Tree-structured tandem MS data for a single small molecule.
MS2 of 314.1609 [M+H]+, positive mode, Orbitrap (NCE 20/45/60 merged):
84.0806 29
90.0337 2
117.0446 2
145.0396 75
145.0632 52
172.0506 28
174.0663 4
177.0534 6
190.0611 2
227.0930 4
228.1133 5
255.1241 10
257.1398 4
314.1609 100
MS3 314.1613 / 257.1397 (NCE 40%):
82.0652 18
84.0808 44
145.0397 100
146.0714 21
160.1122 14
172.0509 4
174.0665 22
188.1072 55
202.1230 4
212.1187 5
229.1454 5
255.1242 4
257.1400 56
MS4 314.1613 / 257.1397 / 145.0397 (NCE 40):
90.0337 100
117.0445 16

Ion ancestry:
C16H20N5O2+, minus C2H3NO gives C14H17N4O+
{"formula": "C16H19N5O2", "smiles": "CNC(=O)C1CCCCN1C(=O)c1ccc(-n2cnnc2)cc1"}
